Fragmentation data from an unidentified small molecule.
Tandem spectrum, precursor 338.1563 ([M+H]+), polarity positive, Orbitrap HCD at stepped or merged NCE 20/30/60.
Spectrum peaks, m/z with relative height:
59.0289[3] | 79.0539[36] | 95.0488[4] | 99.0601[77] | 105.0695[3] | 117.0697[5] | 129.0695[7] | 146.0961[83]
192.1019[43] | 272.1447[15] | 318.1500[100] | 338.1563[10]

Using [M+H]+, the arithmetic 338.1563 - 1.0073 gives 337.1490 Da for M.
Q: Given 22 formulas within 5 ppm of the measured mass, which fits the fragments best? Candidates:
C18H21F2NO3 +0.2 ppm, 100%
C12H22F2N5O2P +3.3 ppm, 98%
C21H20FNO2 +3.6 ppm, 100%
C11H18F3N7O2 +4.8 ppm, 100%
No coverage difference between C18H21F2NO3 and C21H20FNO2 was observed; formula = C18H21F2NO3 (+0.2 ppm, RDBE 8).
Reading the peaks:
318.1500 C18H21FNO3+, loss of hydrogen fluoride (FH)
272.1447 C17H19FNO+, loss of CH3FO2
192.1019 C11H14NO2+, loss of C7H8F2O
146.0961 C10H12N+, loss of C8H10F2O3
129.0695 C10H9+, loss of C8H13F2NO3
99.0601 C6H8F+, loss of C12H14FNO3
79.0539 C6H7+, loss of C12H15F2NO3
Answer: C18H21F2NO3, O=C(C1CCC(F)(F)CC1)N1CCC(C(=O)O)(c2ccccc2)C1
